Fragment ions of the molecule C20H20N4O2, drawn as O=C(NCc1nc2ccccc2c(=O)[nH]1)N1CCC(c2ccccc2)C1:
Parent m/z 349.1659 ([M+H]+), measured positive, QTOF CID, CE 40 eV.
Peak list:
91.054	10	C7H7+
129.045	31	C8H5N2+
130.029	11	C8H4NO+
131.086	35	C10H11+
132.045	10
148.113	21	C10H14N+
159.056	82	C9H7N2O+
202.062	100	C10H8N3O2+
CCS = 189.7
